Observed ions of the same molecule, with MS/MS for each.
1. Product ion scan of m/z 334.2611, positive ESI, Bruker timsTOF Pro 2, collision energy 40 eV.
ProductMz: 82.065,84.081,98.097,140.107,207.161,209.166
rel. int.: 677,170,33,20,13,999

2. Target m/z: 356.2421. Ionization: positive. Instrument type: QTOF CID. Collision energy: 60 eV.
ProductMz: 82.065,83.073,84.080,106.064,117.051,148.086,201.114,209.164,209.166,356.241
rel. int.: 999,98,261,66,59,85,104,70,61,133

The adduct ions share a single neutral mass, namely 333.2538 from 334.2611 as [M+H]+; 333.2529 from 356.2421 as [M+Na]+.
Question: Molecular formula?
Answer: C18H31N5O
Question: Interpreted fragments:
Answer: from the [M+Na]+ precursor, 201.114 C11H13N4+; 148.086 C6H11N3Na+; 84.080 C5H10N+; 83.073 C5H9N+; 82.065 C5H8N+
Question: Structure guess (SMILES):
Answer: CC(C)Cn1cnnc1C1CCCN1CC(=O)N1CCCCC1C
Question: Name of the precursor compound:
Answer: 1-(2-methylpiperidin-1-yl)-2-{2-[4-(2-methylpropyl)-4H-1,2,4-triazol-3-yl]pyrrolidin-1-yl}ethan-1-one
